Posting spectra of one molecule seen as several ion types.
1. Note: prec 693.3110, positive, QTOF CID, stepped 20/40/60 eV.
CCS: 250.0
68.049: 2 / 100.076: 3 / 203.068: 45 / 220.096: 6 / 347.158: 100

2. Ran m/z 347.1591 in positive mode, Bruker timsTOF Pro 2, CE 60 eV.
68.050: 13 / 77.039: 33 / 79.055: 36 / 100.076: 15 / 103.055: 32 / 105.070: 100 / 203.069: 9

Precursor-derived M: 346.1519 from 693.3110 as [2M+H]+; 346.1518 from 347.1591 as [M+H]+.
Deduce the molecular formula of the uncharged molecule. C16H21F3N2O3
Annotate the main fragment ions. from the [2M+H]+ precursor, 347.158 C16H22F3N2O3+, 203.068 C10H10F3O+, 100.076 C5H10NO+
Enter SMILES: COC1CNC(C(=O)NCc2ccc(C)cc2OCC(F)(F)F)C1
